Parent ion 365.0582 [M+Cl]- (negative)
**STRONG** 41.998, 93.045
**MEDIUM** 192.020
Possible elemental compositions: C16H15ClN4O2 (+1.3 ppm), C14H16F6S (+3.4 ppm), C16H17F3O2S (-4.0 ppm); 43 CHNOPSFCl formulas within 5 ppm. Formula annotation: C16H15ClN4O2. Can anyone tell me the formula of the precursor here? C16H15Cl2N4O2-. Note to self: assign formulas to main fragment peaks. 41.998 CNO-. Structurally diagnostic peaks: 41.998 = cyanate. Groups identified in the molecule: lactam; urea; benzene ring; pyridine; aryl chloride. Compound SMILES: O=C(Nc1cccnc1)NC1CC(=O)N(c2ccc(Cl)cc2)C1. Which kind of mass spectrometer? Orbitrap ID-X. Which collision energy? NCE 60.
